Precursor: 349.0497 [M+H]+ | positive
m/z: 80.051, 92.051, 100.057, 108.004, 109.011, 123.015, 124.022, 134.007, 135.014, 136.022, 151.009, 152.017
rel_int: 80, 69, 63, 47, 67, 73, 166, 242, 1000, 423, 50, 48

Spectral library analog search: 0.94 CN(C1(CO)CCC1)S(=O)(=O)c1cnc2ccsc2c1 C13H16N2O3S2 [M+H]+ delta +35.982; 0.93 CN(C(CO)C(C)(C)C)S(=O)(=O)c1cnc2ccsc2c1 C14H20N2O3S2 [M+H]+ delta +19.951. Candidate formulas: C15H10ClFN4O3 (-0.4 ppm), C13H14F2N2O3S2 (+3.0 ppm), C17H10F2O6 (-6.1 ppm), C23H9ClN2 (-8.6 ppm), C16H8ClF3N4 (+10.0 ppm); 131 CHNOPSFCl formulas within 10 ppm. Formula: C13H14F2N2O3S2. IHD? 7. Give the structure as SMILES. O=S(=O)(c1cnc2ccsc2c1)N1CCC(F)(F)C(CO)C1. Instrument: Bruker timsTOF Pro 2. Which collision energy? 60 eV. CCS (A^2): 174.3.
